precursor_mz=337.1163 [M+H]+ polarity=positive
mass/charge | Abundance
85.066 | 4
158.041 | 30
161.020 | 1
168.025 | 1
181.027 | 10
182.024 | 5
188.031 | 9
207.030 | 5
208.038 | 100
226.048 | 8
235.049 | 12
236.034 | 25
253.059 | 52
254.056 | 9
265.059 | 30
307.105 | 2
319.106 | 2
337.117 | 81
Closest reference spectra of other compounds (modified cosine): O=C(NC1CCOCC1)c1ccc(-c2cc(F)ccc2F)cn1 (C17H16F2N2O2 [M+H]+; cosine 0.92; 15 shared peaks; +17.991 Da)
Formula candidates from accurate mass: C17H15F3N2O2 (+1.4 ppm), C15H12N8O2 (+2.1 ppm), C15H20N4OS2 (+3.5 ppm), C20H14F2N2O (+4.8 ppm); 81 CHNOPSFCl formulas within 10 ppm
Chemical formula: C17H15F3N2O2
What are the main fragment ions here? 265.059 C13H8F3N2O+; 253.059 C12H8F3N2O+; 208.038 C11H5F3N+
Anyone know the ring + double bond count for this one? 10
Structure, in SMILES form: O=C(NC1CCOCC1)c1ccc(-c2ccc(F)c(F)c2F)cn1
Name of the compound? N-(oxan-4-yl)-5-(2,3,4-trifluorophenyl)pyridine-2-carboxamide
Instrument: Bruker timsTOF Pro 2
CE: stepped 20/40/60 eV
Collision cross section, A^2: 181.0
